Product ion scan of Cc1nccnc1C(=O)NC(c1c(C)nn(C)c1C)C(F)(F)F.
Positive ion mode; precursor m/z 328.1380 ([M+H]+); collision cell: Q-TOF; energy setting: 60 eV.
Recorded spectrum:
[141.083, 100%]  [191.080, 65%](C8H10F3N2+)  [109.077, 16%]  [93.045, 10%](C5H5N2+)  [110.084, 9%]  [111.092, 8%](C6H11N2+)  [136.088, 7%]  [171.074, 6%]  [234.085, 6%](C9H11F3N3O+)  [95.061, 5%]  [89.020, 5%]  [109.027, 4%]  [103.036, 2%]  [214.079, 2%](C9H10F2N3O+)
